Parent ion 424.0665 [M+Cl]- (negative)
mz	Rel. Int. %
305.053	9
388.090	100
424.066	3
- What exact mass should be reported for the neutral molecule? 389.0987
- What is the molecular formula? C19H14F3N3O3
- Any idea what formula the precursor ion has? C19H14ClF3N3O3-
- Top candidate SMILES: Cc1cc(C(=O)Nc2cccc(C(=O)Nc3cccc(C(F)(F)F)c3)c2)on1
- Which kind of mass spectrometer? Orbitrap ID-X
- CE: NCE 15%
